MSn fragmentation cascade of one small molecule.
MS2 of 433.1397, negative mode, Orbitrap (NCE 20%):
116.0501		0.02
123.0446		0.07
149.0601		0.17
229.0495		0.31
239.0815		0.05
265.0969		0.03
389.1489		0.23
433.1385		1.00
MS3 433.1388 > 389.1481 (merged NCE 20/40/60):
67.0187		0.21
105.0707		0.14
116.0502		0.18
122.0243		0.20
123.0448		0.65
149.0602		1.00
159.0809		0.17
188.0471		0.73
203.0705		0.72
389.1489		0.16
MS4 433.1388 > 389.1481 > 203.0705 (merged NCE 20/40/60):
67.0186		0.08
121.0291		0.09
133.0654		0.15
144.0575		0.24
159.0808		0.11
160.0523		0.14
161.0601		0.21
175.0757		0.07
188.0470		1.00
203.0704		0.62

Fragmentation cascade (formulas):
C24H21N2O6- -(CO2)-> C23H21N2O4- -(C11H10N2O)-> C12H11O3-
{"adduct": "[M-H]-", "formula": "C24H22N2O6", "class": "Organic acids and derivatives / Carboxylic acids and derivatives", "name": "(2S)-2-[2-(5-hydroxy-4,7-dimethyl-2-oxo-2H-chromen-3-yl)acetamido]-3-(1H-indol-3-yl)propanoic acid", "smiles": "Cc1cc(O)c2c(C)c(CC(=O)NC(Cc3c[nH]c4ccccc34)C(=O)O)c(=O)oc2c1"}
